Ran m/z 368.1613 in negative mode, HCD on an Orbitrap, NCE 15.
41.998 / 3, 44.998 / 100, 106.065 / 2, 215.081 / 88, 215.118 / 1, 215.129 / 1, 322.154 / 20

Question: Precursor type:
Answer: [M+HCOO]-
Question: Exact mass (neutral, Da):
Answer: 323.1634
Question: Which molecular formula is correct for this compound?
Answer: C19H21N3O2
Question: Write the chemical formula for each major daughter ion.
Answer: 41.998 CNO-
Question: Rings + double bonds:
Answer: 11
Question: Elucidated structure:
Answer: OC(CNC(=O)Nc1ccccc1C)c1ccc2c(ccn2C)c1
